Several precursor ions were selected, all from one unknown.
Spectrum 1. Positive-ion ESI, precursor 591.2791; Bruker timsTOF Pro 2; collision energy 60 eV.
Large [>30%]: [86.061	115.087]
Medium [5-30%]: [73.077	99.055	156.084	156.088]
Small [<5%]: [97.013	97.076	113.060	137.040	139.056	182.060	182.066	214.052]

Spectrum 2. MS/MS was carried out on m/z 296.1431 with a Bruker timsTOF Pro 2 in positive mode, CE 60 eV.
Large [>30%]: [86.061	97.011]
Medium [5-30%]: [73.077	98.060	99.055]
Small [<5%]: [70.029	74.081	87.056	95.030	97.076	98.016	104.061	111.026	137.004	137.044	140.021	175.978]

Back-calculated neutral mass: 295.1359 from 591.2791 as [2M+H]+, 295.1358 from 296.1431 as [M+H]+.
formula	C14H21N3O2S
fragments	from the [M+H]+ precursor, 99.055 C4H7N2O+; 98.060 C5H8NO+; 97.011 C5H5S+; 86.061 C4H8NO+; 73.077 C3H9N2+
smiles	CC(CNC(=O)N1CCNC(=O)CC1)Cc1cccs1
name	N-[2-methyl-3-(thiophen-2-yl)propyl]-5-oxo-1,4-diazepane-1-carboxamide
